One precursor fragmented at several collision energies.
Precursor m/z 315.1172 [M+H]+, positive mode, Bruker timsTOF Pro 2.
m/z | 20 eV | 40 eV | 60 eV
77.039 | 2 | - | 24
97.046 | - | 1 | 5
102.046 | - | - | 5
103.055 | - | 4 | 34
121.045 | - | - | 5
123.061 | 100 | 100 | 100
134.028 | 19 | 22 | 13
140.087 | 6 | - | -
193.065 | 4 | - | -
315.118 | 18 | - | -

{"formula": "C14H19FN2O3S", "smiles": "Cc1ccc(CNC(=O)CCN2CCCS2(=O)=O)cc1F"}
